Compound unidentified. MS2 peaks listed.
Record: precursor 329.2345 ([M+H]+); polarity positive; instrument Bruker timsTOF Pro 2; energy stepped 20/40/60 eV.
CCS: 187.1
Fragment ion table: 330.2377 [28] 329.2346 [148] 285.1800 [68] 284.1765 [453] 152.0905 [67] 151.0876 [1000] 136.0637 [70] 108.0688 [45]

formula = C19H28N4O
smiles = CC(C)c1cc(C(=O)NC(C)C(c2ccccc2)N(C)C)nn1C
